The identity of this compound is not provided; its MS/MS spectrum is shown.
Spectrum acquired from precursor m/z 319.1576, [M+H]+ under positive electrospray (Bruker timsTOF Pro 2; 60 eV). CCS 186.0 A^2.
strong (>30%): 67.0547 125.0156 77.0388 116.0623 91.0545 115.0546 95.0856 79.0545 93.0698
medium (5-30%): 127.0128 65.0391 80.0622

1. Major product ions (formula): 125.0156 C7H6Cl+; 116.0623 C9H8+; 91.0545 C7H7+; 77.0388 C6H5+; 67.0547 C5H7+
2. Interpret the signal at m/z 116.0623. C9H8+
3. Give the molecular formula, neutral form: C18H23ClN2O
4. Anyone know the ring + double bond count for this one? 8
5. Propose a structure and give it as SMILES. O=C(CNC1(c2cccc(Cl)c2)CC1)NC(C1CC1)C1CC1
6. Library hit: 2-{[1-(3-chlorophenyl)cyclopropyl]amino}-N-(dicyclopropylmethyl)acetamide
